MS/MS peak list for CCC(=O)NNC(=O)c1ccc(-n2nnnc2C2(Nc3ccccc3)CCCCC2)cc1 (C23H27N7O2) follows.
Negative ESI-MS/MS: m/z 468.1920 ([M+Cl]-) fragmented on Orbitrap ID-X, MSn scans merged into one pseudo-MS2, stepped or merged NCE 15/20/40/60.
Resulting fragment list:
abundant, over 30% at m/z 113.0351	116.0375	117.0452	175.0615	231.0875	432.2134.
less abundant, 5 to 30% at m/z 41.9982	144.0322	174.0538	197.1073	230.0797	311.1496.
